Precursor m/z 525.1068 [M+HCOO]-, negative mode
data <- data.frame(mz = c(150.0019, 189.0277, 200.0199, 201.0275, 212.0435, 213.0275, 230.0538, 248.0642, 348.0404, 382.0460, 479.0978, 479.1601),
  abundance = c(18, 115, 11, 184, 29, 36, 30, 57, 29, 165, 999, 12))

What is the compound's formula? C21H19F3N4O4S
Functional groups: amide, aniline nitrogen, nitro, thioether, benzene ring, trifluoromethyl
Connectivity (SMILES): Cc1cc(CSc2ccccc2C(=O)NCCNc2ccc(C(F)(F)F)cc2[N+](=O)[O-])on1
Instrument: Orbitrap ID-X
Energy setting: NCE 15
